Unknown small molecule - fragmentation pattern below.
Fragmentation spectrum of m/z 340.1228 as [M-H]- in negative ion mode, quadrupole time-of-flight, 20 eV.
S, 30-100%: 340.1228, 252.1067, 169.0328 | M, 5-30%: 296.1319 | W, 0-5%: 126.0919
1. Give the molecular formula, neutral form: C16H23NO5S
2. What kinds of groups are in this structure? carboxylic acid, alcohol, sulfonamide, benzene ring, piperidine
3. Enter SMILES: Cc1c(C)cc(S(=O)(=O)N2CCCC(C(C)O)C2)cc1C(=O)O
